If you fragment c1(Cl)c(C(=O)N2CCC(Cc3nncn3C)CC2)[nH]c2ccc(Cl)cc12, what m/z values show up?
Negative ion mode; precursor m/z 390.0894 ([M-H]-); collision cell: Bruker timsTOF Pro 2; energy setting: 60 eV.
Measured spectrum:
75.0096 ... 3
93.0340 ... 2 <C6H5O->
106.0659 ... 54 <C7H8N->
107.0501 ... 100 <C7H7O->
116.0487 ... 8 <C8H6N->
147.9956 ... 14 <C8H3ClN->
175.0071 ... 9 <C9H4ClN2->
181.0143 ... 2
182.9643 ... 39 <C8H3Cl2N->
183.9725 ... 39 <C8H4Cl2N->
196.9803 ... 25
197.9877 ... 5
202.9972 ... 2
222.0833 ... 2
229.0104 ... 2
238.9785 ... 3 <C10H5Cl2N2O->
293.0240 ... 10
334.0428 ... 2
334.0523 ... 11
CCS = 201.4
